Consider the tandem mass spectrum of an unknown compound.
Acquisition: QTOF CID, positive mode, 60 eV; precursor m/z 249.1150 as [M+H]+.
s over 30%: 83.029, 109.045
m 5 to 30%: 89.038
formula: C12H13FN4O
smiles: Cc1ccc(F)cc1C(=O)Nc1nnc(C)n1C
